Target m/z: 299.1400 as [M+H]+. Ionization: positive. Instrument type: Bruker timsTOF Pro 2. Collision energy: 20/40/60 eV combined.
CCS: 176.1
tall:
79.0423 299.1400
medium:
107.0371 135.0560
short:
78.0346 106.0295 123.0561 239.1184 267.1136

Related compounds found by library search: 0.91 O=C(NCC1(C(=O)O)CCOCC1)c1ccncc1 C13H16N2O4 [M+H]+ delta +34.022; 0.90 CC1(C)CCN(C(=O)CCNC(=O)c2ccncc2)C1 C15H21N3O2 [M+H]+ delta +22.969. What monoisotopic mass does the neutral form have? 298.1317. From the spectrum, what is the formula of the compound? C17H18N2O3. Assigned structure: COC(=O)C(C)(CNC(=O)c1ccncc1)c1ccccc1.
